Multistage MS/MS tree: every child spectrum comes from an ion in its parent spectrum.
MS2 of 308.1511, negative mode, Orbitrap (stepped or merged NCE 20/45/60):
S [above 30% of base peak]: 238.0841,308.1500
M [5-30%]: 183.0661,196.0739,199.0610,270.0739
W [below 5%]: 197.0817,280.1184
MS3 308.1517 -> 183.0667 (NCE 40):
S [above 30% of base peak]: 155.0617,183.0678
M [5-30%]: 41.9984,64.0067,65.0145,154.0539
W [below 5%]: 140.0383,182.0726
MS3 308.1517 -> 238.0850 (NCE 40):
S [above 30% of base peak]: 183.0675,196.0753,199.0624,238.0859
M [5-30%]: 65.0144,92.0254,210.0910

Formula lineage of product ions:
C17H18N5O- -(C7H11NO)-> C10H7N4-
C17H18N5O- -(C4H8N)-> C13H10N4O-
1. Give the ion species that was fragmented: [M-H]-
2. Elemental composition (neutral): C17H19N5O
3. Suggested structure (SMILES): c1cc(C)cc(-c2nc3nc(CN4CCCC4)cc(=O)n3[nH]2)c1
4. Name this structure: 2-(3-METHYLPHENYL)-5-[(PYRROLIDIN-1-YL)METHYL]-4H,7H-[1,2,4]TRIAZOLO[1,5-A]PYRIMIDIN-7-ONE
